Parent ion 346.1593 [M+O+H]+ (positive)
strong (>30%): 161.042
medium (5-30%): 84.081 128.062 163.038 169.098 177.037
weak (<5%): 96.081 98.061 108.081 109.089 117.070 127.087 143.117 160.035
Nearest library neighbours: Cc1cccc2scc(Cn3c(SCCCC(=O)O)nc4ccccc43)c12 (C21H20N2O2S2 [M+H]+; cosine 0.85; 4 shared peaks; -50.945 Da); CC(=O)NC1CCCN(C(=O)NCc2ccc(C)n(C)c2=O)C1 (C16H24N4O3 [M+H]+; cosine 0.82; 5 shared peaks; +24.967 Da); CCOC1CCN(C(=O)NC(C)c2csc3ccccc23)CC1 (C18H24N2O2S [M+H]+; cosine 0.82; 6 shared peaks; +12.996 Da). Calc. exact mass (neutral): 329.1562. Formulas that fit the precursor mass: C9H24ClN7O4 (-2.2 ppm), C8H24FN9S2 (-2.7 ppm), C18H23N3OS (+2.8 ppm); 40 CHNOPSFCl formulas within 10 ppm. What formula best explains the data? C18H23N3OS. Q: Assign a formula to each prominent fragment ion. 161.042 C10H9S+, 160.035 C10H8S+, 96.081 C6H10N+, 84.081 C5H10N+. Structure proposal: CC(NC(=O)NCC1=CCN(C)CC1)c1cc2ccccc2s1. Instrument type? Bruker timsTOF Pro 2. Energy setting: 40 eV. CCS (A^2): 174.4.
